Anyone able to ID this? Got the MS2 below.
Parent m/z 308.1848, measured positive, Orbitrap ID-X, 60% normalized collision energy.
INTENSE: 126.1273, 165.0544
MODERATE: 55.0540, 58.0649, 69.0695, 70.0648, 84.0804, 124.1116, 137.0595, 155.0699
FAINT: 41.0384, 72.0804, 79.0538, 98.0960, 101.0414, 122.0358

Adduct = [M+H]+
Formula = C17H25NO4
Smiles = C(C)(CN1CCCCC1)OC(=O)c1ccc(OC)c(OC)c1
Name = 1-methyl-2-(1-piperidinyl)ethyl 3,4-dimethoxybenzoate
